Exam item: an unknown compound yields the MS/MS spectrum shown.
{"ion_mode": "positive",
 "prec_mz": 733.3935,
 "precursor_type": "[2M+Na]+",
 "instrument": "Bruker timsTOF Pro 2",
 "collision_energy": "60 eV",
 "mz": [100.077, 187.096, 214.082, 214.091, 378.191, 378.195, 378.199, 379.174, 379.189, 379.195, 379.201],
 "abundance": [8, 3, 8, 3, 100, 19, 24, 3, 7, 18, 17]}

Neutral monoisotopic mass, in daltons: 355.2008. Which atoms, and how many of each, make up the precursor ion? C38H50N10NaO4+. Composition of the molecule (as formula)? C19H25N5O2. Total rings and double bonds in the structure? 10. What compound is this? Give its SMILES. CCOCc1ccccc1CNC(=O)N1CCN(c2ncccn2)CC1.
